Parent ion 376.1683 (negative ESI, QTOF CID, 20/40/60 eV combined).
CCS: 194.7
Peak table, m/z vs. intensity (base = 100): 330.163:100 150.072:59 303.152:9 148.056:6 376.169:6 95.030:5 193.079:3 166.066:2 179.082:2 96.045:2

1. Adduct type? [M+HCOO]-
2. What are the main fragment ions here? 330.163 C18H21FN3O2-, 303.152 C17H20FN2O2-, 150.072 C9H9FN-, 148.056 C9H7FN-, 95.030 C6H4F-
3. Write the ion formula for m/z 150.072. C9H9FN-
4. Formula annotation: C18H22FN3O2
5. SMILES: CCC(NC(=O)NC1CC1c1cccc(F)c1)c1c(C)noc1C
6. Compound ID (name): 1-[1-(3,5-dimethyl-1,2-oxazol-4-yl)propyl]-3-[(1R,2S)-2-(3-fluorophenyl)cyclopropyl]urea
